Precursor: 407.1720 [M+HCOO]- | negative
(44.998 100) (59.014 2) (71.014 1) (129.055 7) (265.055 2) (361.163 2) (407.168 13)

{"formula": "C20H26O6", "np_class": "Terpenoids > Diterpenoids > Colensane and Clerodane diterpenoids", "smiles": "CC1CC(O)C2(CO)C(CO)=CCCC2C12CC(c1ccoc1)OC2=O", "main_family": "Lamiaceae", "instrument": "Orbitrap ID-X, MSn scans merged into one pseudo-MS2", "collision_energy": "stepped or merged NCE 15/20/40/60"}
